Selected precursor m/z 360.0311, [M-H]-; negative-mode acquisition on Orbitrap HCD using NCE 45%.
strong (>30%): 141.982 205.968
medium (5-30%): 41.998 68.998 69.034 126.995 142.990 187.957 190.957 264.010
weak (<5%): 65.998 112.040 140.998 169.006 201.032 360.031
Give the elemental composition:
C14H16ClNO6S
Proposed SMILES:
COCCOc1ccc(Cl)cc1S(=O)(=O)NC(=O)C1=COCC1
